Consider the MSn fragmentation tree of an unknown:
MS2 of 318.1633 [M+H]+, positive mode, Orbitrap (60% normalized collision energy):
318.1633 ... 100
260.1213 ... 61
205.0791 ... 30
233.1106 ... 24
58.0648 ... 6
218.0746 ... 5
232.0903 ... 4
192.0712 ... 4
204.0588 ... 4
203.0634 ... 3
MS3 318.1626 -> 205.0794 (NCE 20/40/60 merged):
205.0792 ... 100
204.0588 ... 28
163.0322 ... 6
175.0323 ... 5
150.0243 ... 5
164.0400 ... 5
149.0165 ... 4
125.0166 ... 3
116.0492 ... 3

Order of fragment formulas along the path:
C17H24N3OS+ -(C6H11NO)-> C11H13N2S+
Molecular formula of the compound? C17H23N3OS. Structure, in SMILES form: CC1CN(c2ncnc3sc4c(c23)CCCCC4)CC(C)O1.
